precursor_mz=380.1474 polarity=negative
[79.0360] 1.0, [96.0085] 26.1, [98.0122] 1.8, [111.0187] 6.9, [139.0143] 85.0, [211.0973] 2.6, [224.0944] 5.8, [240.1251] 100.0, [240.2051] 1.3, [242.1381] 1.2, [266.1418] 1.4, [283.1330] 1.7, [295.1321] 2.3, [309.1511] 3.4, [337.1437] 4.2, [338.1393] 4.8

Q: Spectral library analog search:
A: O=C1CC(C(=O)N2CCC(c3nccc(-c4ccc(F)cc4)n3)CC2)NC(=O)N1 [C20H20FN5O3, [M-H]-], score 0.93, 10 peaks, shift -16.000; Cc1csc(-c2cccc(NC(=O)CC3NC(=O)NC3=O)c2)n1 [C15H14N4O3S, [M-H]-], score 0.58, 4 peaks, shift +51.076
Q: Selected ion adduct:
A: [M-H]-
Q: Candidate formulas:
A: C18H19N7O3 (-0.7 ppm), C13H25FN5O5P (-8.0 ppm), C13H19N9O5 (+9.9 ppm); 88 CHNOPSFCl formulas within 10 ppm
Q: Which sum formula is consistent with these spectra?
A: C18H19N7O3
Q: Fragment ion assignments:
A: 240.1251 C13H14N5-, 224.0944 C12H10N5-, 139.0143 C5H3N2O3-, 111.0187 C4H3N2O2-, 96.0085 C4H2NO2-
Q: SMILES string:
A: C1(C(=O)N2CCC(c3nccc(-c4cncnc4)n3)CC2)CC(=O)NC(=O)N1
Q: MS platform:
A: Bruker timsTOF Pro 2
Q: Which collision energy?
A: 40 eV
Q: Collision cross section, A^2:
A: 203.5
